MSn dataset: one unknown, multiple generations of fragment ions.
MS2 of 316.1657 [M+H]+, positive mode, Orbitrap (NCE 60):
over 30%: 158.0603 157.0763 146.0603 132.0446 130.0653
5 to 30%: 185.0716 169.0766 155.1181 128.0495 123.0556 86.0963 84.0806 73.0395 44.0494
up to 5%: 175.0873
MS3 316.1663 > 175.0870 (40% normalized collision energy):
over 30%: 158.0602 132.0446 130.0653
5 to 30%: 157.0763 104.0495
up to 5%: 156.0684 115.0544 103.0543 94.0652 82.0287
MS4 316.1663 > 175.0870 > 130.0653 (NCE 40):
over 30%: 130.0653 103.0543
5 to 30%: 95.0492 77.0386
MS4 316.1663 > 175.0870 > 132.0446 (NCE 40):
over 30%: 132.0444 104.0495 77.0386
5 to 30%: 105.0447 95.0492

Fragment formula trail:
C17H22N3O3+ -(C7H11NO2)-> C10H11N2O+ -(CH3NO)-> C9H8N+
C17H22N3O3+ -(C7H11NO2)-> C10H11N2O+ -(C2H5N)-> C8H6NO+
FORMULA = C17H21N3O3
CLASS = Organoheterocyclic compounds > Indoles and derivatives > Pyrroloindoles
SMILES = CC(C)CC1NC(=O)C2CC3(O)c4ccccc4NC3N2C1=O
